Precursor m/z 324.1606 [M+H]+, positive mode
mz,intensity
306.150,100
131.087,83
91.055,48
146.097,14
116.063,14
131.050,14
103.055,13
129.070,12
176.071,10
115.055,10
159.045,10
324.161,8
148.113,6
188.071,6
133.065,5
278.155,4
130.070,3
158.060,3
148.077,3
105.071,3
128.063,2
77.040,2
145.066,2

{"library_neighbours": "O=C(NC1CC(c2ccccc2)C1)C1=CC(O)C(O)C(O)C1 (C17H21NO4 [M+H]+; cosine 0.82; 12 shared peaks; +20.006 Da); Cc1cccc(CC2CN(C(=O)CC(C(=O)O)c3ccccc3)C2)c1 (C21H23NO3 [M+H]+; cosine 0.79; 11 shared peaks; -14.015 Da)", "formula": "C20H21NO3", "diagnostic_ions": "91.055 = benzyl/tropylium", "smiles": "CCC1c2ccccc2CN1C(=O)CCc1ccccc1C(=O)O", "instrument": "Bruker timsTOF Pro 2", "collision_energy": "20/40/60 eV combined", "ccs": "176.1"}
